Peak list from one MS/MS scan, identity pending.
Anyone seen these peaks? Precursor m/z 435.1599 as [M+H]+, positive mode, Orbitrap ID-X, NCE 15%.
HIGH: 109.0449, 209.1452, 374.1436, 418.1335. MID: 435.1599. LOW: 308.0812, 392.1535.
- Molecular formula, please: C21H24ClFN4O3
- Suggested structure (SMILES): CC1CN(Cc2ccc(F)cc2)CCN1C(=O)COc1ccc(Cl)cc1NC(N)=O
